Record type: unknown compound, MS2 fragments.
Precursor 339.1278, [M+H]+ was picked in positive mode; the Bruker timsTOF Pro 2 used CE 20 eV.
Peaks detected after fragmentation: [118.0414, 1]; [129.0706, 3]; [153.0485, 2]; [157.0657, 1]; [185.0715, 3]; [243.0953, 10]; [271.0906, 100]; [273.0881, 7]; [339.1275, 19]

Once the [M+H]+ adduct is accounted for, M = 339.1278 - 1.0073 = 338.1205 Da.
Searched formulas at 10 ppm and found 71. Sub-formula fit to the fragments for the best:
C13H21F2N2O4P -0.5 ppm, 100%
C18H18N4OS +1.2 ppm, 100%
C15H19FN4O2S -2.2 ppm, 100%
C15H16F2N4O3 +4.4 ppm, 100%
C13H18F4N4S +5.0 ppm, 100%
Equal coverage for C18H18N4OS and C15H16F2N4O3 in the MS/MS; the formula we report is C18H18N4OS (+1.2 ppm, RDBE 12).
Formulas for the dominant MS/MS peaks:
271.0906 C15H15N2OS+, loss of C3H4N2
243.0953 C14H15N2S+, loss of C4H4N2O
185.0715 C11H9N2O+, loss of C7H10N2S
Give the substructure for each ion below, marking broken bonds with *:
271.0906 *Cc1ccc(C(=O)N(c2nc(C)cs2)C2CC2)cc1
185.0715 *C(=O)c1ccc(Cn2ccnc2)cc1
Verdict: N-cyclopropyl-4-[(1H-imidazol-1-yl)methyl]-N-(4-methyl-1,3-thiazol-2-yl)benzamide, formula C18H18N4OS, SMILES Cc1csc(N(C(=O)c2ccc(Cn3ccnc3)cc2)C2CC2)n1.
